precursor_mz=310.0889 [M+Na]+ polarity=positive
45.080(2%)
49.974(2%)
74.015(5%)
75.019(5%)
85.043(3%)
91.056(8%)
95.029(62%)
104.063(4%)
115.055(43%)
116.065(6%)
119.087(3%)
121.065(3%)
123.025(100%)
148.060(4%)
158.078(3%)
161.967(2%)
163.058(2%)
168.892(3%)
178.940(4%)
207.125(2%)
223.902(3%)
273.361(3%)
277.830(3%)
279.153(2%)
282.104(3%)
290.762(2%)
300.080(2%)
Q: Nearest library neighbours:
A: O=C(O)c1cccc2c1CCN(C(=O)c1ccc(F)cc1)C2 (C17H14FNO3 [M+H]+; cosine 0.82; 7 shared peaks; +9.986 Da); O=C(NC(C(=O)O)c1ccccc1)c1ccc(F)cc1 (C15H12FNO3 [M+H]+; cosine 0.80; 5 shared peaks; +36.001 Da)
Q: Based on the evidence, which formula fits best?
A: C13H18FNO3S
Q: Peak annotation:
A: 123.025 C7H4FO+; 95.029 C6H4F+; 74.015 C6H2+
Q: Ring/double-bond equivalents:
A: 5
Q: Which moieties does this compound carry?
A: amide, sulfone, benzene ring, aryl fluoride
Q: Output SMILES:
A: CCS(=O)(=O)CC(C)N(C)C(=O)c1cccc(F)c1
Q: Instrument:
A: Bruker timsTOF Pro 2
Q: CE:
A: 60 eV
Q: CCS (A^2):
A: 169.0
